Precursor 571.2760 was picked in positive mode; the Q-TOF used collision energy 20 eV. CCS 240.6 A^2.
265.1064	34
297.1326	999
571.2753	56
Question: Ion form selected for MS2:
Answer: [2M+Na]+
Question: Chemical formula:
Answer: C14H18N4O2
Question: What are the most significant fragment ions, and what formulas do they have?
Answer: 297.1326 C14H18N4NaO2+, 265.1064 C13H14N4NaO+
Question: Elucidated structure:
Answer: c1(C(C)(OC)C(=O)Nc2nc(C)n(C)n2)ccccc1
Question: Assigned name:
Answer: N-(1,5-dimethyl-1H-1,2,4-triazol-3-yl)-2-methoxy-2-phenylpropanamide
